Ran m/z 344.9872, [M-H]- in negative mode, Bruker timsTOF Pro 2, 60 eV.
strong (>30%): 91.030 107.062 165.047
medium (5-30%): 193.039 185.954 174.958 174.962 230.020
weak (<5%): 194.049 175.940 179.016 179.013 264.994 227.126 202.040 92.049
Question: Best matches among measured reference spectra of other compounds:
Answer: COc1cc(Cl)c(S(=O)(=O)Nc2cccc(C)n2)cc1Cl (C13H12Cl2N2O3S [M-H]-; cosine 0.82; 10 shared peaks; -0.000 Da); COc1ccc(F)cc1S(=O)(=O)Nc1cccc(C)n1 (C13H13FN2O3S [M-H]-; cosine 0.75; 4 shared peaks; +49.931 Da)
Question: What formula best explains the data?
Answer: C13H12Cl2N2O3S
Question: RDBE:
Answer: 8
Question: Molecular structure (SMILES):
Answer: COc1c(S(=O)(=O)Nc2cccc(C)n2)ccc(Cl)c1Cl
